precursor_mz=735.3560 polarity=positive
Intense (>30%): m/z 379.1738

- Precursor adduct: [2M+Na]+
- Formula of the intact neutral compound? C19H24N4O3
- Fragment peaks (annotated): 379.1738 C19H24N4NaO3+
- Which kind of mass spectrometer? Bruker timsTOF Pro 2
- Collision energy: 20/40/60 eV combined
- Collision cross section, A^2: 260.2
